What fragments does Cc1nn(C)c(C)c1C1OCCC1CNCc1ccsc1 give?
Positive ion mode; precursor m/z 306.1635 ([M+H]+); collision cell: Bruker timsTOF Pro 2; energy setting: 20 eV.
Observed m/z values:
306.1646 0.399, 181.1341 1.000, 126.0373 0.276, 111.0928 0.103, 97.0109 0.129
